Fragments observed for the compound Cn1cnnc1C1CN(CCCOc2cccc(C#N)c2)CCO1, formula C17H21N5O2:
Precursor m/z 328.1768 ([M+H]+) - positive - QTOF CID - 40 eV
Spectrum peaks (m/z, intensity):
328.178 0.10
245.130 0.30
231.114 1.00
160.076 0.17
140.082 0.13
132.045 0.48
126.067 0.07
120.045 0.05
110.072 0.28
104.050 0.05
100.076 0.56
98.063 0.15
97.089 0.04
86.060 0.07
85.053 0.10
84.056 0.21
CCS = 172.6
